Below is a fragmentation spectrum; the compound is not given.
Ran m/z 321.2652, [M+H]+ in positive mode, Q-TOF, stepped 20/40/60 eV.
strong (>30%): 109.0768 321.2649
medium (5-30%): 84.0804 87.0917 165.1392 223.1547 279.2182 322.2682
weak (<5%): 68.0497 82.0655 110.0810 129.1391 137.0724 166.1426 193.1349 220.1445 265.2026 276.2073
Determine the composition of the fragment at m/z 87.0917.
C4H11N2+
Elemental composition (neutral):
C18H32N4O
Unsaturation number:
5
Which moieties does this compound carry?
amide, tertiary amine, pyrrolidine, pyrazole
Compound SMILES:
Cc1nn(CC(C)C)c(C)c1CC(=O)N1CC(C)C(N(C)C)C1
